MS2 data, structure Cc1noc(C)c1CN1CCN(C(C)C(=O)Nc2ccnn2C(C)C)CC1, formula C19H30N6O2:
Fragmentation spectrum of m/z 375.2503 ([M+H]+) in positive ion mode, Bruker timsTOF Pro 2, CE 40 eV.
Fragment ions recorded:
**mid-size peaks, 5 to 30%** 126.1031 [C6H12N3+],111.0920 [C6H11N2+],84.0816 [C5H10N+],84.0684 [C4H8N2+],84.0564 [C3H6N3+],68.0498 [C4H6N+]
**big peaks, over 30%** 222.1608 [C12H20N3O+],113.1078 [C6H13N2+],110.0604 [C6H8NO+]
Collision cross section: 198.5
